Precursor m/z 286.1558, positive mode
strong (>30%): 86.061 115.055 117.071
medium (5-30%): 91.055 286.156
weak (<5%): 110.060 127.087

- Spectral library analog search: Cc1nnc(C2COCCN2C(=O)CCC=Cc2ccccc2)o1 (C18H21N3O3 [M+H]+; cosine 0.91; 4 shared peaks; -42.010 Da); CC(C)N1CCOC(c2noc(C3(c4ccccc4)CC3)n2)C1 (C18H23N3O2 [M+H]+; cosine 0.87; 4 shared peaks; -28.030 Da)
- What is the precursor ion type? [M+H]+
- What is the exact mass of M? 285.1477
- Elemental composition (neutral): C16H19N3O2
- Any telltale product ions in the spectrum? 91.055 = benzyl/tropylium
- Propose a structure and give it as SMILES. C(C)c1onc(C)c1NC(=O)NC1Cc2ccccc2C1
- Which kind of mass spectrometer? Bruker timsTOF Pro 2
- Collision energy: 20/40/60 eV combined
- CCS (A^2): 167.4
